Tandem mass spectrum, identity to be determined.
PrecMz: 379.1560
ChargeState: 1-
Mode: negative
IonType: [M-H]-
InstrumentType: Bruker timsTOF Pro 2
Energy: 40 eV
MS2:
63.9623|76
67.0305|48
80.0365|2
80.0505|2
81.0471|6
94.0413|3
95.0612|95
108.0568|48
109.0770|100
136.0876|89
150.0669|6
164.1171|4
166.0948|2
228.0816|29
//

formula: C16H24N6O3S
smiles: c1(C2CS(=O)(=O)CCN2C(=O)NCCCn2cccn2)cnn(CC)c1
